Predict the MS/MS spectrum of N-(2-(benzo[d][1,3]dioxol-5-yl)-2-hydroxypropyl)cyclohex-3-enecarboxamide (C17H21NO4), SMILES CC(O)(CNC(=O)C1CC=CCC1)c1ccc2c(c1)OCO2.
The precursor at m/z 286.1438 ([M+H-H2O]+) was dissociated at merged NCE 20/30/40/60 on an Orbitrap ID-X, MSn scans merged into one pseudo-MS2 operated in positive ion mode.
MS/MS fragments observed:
#mass/charge;norm. int.
178.086;100.0
81.070;51.2
103.054;45.0
286.144;27.6
131.049;22.9
120.081;13.9
79.054;10.8
95.049;10.5
51.023;10.1
56.049;9.0
77.038;7.6
148.076;7.4
135.044;5.9
163.063;4.8
42.034;3.7
105.057;3.5
